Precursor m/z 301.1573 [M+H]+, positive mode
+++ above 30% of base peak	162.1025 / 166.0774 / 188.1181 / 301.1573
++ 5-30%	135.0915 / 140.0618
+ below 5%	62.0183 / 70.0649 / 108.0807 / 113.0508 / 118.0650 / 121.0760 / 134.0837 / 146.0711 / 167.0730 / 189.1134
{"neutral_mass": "300.1499", "formula": "C15H17FN6", "smiles": "n1cnc(N2CCN(c3ncncc3F)CC2)cc1C1CC1", "instrument": "Orbitrap ID-X", "collision_energy": "45% (normalized)"}
